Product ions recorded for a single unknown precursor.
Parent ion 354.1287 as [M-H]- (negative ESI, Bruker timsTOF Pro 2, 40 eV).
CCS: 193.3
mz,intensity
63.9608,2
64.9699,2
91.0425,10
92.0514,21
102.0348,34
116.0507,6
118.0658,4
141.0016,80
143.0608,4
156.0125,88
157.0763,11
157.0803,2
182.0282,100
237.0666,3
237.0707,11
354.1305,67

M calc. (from [M-H]-): 354.1287 + 1.0073 = 355.1360 Da
Of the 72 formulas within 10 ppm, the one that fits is C19H21N3O2S (+1.5 ppm, RDBE 11).
The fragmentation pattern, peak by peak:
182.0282 C8H8NO2S-, loss of C11H12N2
156.0125 C6H6NO2S-, loss of C13H14N2
141.0016 C6H5O2S-, loss of C13H15N3
102.0348 C7H4N-, loss of C12H16N2O2S
92.0514 C6H6N-, loss of C13H14N2O2S
For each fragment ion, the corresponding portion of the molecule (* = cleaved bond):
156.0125 *NS(=O)(=O)c1ccccc1
141.0016 *S(=O)(=O)c1ccccc1
102.0348 *c1cccc(C#N)c1
Confirmed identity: N-{1-[(3-cyanophenyl)methyl]piperidin-4-yl}benzenesulfonamide, C19H21N3O2S, N#Cc1cccc(CN2CCC(NS(=O)(=O)c3ccccc3)CC2)c1
